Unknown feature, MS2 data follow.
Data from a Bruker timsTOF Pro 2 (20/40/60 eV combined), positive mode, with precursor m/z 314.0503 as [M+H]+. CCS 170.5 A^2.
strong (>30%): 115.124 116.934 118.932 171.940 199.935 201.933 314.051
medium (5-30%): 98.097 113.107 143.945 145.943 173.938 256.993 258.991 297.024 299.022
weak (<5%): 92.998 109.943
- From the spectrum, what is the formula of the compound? C12H16BrN3O2
- Can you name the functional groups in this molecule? amide, secondary amine, pyridine, piperazine, aryl bromide
- Give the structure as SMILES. CC1CN(C(=O)c2c[nH]c(=O)c(Br)c2)CC(C)N1
